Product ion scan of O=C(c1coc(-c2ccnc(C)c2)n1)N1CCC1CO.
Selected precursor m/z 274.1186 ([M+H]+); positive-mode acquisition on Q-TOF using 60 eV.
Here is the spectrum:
[160.0656,7.5]  [147.0559,57.3]  [133.0766,8.6]  [132.0689,10.4]  [121.0511,3.7]  [119.0605,40.6]  [118.0538,5.6]  [117.0462,4.8]  [103.0292,4.4]  [93.0577,100.0]  [92.0503,17.6]  [78.0334,4.5]
